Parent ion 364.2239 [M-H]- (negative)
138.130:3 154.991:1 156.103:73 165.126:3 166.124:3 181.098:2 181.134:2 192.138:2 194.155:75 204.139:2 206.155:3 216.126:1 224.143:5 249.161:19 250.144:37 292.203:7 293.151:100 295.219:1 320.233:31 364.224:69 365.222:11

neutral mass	365.2315
formula	C19H31N3O4
fragments	320.233 C18H30N3O2-; 293.151 C15H21N2O4-; 292.203 C16H26N3O2-; 250.144 C14H20NO3-; 249.161 C14H21N2O2-; 206.155 C13H20NO-; 194.155 C12H20NO-; 156.103 C8H14NO2-
smiles	O=C(O)CCC1CCCN(C(=O)C2CCCN(C(=O)N3CCCC3)C2)C1
name	3-{1-[1-(pyrrolidine-1-carbonyl)piperidine-3-carbonyl]piperidin-3-yl}propanoic acid
instrument	Bruker timsTOF Pro 2
collision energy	40 eV
ccs	197.7
